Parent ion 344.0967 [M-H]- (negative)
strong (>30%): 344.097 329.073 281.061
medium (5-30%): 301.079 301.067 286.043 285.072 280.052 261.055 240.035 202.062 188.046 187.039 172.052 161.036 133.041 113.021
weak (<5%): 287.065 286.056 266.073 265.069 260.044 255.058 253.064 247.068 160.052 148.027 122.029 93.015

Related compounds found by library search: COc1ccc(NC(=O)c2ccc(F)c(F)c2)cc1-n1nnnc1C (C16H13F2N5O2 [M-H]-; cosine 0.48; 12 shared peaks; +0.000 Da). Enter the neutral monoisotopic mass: 345.1037. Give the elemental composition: C16H13F2N5O2. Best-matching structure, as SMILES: COc1ccc(NC(=O)c2ccc(F)cc2F)cc1-n1nnnc1C. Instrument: Bruker timsTOF Pro 2. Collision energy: 20 eV. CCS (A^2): 180.6.
